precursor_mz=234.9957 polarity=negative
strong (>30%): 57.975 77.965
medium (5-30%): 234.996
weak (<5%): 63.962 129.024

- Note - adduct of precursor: [M-H]-
- MONOISOTOPIC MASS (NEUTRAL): 236.0038
- Suggest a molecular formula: C5H8N4O3S2
- Can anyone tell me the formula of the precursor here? C5H7N4O3S2-
- Write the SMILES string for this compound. CC(=O)N=c1sc(S(N)(=O)=O)nn1C
- Any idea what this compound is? methazolamide
- MS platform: Orbitrap ID-X, MSn scans merged into one pseudo-MS2
- Collision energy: merged NCE 20/30/40/60
